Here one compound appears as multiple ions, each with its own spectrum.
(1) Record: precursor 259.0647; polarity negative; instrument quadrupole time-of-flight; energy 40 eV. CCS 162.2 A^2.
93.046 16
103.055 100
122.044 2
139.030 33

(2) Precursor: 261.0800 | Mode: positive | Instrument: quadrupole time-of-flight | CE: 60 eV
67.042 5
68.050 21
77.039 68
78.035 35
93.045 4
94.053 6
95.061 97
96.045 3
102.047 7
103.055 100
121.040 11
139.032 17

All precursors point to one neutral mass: 260.0720 from 259.0647 as [M-H]-, 260.0727 from 261.0800 as [M+H]+.
FORMULA: C14H13ClN2O
FRAGMENTS: from the [M-H]- precursor, 103.055 C8H7-; 93.046 C5H5N2-
SMILES: CC(C(=O)Nc1cccnc1)c1ccc(Cl)cc1
